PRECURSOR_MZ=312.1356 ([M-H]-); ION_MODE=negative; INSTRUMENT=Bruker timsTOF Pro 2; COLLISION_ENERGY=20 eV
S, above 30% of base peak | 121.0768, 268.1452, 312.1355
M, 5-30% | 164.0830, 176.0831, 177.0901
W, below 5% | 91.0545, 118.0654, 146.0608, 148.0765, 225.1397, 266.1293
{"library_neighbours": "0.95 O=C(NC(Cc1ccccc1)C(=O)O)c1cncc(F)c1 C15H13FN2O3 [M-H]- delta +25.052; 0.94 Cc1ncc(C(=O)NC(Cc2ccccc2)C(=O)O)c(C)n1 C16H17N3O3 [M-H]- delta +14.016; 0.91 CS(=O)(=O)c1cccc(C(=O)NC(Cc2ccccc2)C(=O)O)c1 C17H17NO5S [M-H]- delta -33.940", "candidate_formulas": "C17H19N3O3 (+0.8 ppm), C10H25ClN5O2P (-1.8 ppm), C15H16FN7 (-7.2 ppm); 36 CHNOPSFCl formulas within 10 ppm", "formula": "C17H19N3O3", "fragments": "268.1452 C16H18N3O-; 266.1293 C16H16N3O-; 176.0831 C9H10N3O-; 164.0830 C8H10N3O-; 121.0768 C7H9N2-", "neutral_losses": "CO2 (carbon dioxide) to 268.1452, CH2O2 (formic acid (or H2O + CO)) to 266.1293", "rdbe": "10", "smiles": "O=C(NC(Cc1ccccc1)C(=O)O)c1cc(C)nnc1CC"}
